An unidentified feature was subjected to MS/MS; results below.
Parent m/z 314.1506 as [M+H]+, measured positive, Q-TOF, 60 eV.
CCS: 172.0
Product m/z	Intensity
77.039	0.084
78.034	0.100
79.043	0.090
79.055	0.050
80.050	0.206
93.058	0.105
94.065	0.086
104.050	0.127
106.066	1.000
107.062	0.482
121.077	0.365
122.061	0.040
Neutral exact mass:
313.1426
Deduce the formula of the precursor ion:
C17H20N3O3+
Which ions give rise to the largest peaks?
121.077 C7H9N2+; 107.062 C6H7N2+; 106.066 C7H8N+
Which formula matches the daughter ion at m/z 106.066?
C7H8N+
Loss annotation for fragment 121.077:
C10H11NO3
MolecularFormula:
C17H19N3O3
Total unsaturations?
10
What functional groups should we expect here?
ester; amide; methoxy; pyridine
Proposed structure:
COC(=O)CC(NC(=O)CCc1ccncc1)c1ccncc1
